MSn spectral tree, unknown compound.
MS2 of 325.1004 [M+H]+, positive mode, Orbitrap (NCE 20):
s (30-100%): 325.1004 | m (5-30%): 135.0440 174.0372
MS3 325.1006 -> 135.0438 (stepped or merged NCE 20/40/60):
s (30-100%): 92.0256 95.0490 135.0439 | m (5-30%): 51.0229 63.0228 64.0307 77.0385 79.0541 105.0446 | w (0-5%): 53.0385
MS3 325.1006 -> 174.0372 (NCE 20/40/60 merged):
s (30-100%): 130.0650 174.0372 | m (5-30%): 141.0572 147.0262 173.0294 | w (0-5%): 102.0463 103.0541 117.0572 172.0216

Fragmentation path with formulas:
C18H17N2O2S+ -(C10H10N2S)-> C8H7O2+
C18H17N2O2S+ -(C8H9NO2)-> C10H8NS+
1. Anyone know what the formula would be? C18H16N2O2S
2. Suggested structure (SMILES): COc1ccccc1C(=O)NCc1cccnc1-c1cccs1
